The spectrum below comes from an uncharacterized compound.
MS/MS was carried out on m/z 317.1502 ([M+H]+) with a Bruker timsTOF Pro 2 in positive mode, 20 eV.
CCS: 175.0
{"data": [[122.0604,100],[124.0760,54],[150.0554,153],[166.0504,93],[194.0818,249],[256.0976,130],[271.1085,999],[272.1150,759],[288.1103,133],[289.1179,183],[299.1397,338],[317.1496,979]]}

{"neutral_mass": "316.1423", "precursor_ion": "C17H21N2O4+", "fragments": "299.1397 C17H19N2O3+, 289.1179 C15H17N2O4+, 288.1103 C15H16N2O4+, 272.1150 C15H16N2O3+, 271.1085 C15H15N2O3+, 256.0976 C15H14NO3+, 194.0818 C10H12NO3+, 150.0554 C8H8NO2+", "neutral_losses": "H2O (water) to 299.1397, C2H4 (ethylene) to 289.1179, C2H6O (ethanol) to 271.1085", "formula": "C17H20N2O4", "rdbe": "9", "groups": "amide, methoxy, benzene ring", "smiles": "CCOc1ccc(OC)cc1NC(=O)c1noc2c1CCCC2", "name": "N-(2-ethoxy-5-methoxyphenyl)-4,5,6,7-tetrahydro-1,2-benzoxazole-3-carboxamide"}
